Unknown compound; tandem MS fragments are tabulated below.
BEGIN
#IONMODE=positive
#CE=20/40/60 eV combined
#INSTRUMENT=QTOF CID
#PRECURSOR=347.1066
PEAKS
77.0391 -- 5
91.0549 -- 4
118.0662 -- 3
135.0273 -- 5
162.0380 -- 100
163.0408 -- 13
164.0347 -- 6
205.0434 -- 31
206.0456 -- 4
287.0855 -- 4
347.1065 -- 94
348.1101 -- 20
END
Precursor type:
[M+H]+
Ion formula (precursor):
C17H19N2O4S+
Fragment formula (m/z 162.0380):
C9H8NS+
What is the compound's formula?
C17H18N2O4S
2D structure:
c1cccc(-c2cc(C(=O)NC3(CC(=O)O)CCOCC3)sn2)c1
